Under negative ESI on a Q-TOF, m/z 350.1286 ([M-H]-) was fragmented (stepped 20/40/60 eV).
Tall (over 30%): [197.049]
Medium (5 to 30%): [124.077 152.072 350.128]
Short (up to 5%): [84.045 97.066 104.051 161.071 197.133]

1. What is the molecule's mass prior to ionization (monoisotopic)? 351.1350
2. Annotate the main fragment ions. 197.049 C9H10ClN2O-, 152.072 C8H10NO2-, 124.077 C7H10NO-
3. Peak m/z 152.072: C8H10NO2-
4. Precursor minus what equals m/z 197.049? C8H11NO2
5. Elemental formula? C17H22ClN3O3
6. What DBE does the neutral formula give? 8
7. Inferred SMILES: CN(C)C(=O)c1cc(NC(=O)CCCNC(=O)C2CC2)ccc1Cl
